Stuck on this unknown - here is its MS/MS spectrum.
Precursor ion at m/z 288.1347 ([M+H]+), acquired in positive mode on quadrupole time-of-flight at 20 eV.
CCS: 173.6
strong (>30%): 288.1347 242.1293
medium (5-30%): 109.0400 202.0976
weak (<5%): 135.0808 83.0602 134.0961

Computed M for [M+H]+: 288.1347 - 1.0073 = 287.1274
Formula: C15H17N3O3, +1.5 ppm, RDBE 9 (one of 28 candidates at 10 ppm).
How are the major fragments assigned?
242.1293 C14H16N3O+, loss of formic acid (or H2O + CO) (CH2O2)
202.0976 C11H12N3O+, loss of C4H6O2
135.0808 C9H11O+, loss of C6H7N3O2
109.0400 C5H5N2O+, loss of C10H13NO2
Interpreted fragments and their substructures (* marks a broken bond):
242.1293 *C(C)(C)c1ccc(NC(=O)c2cnn(C)c2)cc1
202.0976 *c1ccc(NC(=O)c2cnn(C)c2)cc1
109.0400 *C(=O)c1cnn(C)c1
This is 2-methyl-2-[4-(1-methyl-1H-pyrazole-4-amido)phenyl]propanoic acid (C15H17N3O3): Cn1cc(C(=O)Nc2ccc(C(C)(C)C(=O)O)cc2)cn1
